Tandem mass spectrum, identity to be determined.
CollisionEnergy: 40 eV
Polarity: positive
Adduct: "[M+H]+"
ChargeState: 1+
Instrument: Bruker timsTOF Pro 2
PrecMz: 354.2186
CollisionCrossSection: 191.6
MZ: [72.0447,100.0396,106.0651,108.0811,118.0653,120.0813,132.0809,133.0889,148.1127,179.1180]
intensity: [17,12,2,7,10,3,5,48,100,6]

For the [M+H]+ case the neutral comes to 354.2186 - 1.0073 = 353.2113 Da.
Even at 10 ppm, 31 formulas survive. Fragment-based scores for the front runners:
C18H28FN3O3 -0.4 ppm, 100%
C19H32NO3P -1.9 ppm, 97%
C20H32ClNO2 -2.4 ppm, 97%
C21H27N3O2 +2.8 ppm, 100%
C18H31N3O2S -6.7 ppm, 100%
Rather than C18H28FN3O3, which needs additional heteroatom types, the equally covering C21H27N3O2 is selected (+2.8 ppm, RDBE 10).
MS2 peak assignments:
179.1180 C10H15N2O+, loss of C11H13NO
148.1127 C10H14N+, loss of C11H14N2O2
133.0889 C9H11N+, loss of C12H17N2O2
118.0653 C8H8N+, loss of C13H20N2O2
108.0811 C7H10N+, loss of C14H18N2O2
100.0396 C4H6NO2+, loss of C17H22N2
72.0447 C3H6NO+, loss of C18H22N2O
Product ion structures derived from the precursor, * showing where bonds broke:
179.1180 *N(C)CC(=O)Nc1ccc(C)cc1
148.1127 *CNc1ccccc1C(C)C
133.0889 *Nc1ccccc1C(C)C
108.0811 *Nc1ccc(C)cc1
Compound: N-methyl-N-{[(4-methylphenyl)carbamoyl]methyl}-2-{[2-(propan-2-yl)phenyl]amino}acetamide. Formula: C21H27N3O2. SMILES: Cc1ccc(NC(=O)CN(C)C(=O)CNc2ccccc2C(C)C)cc1.
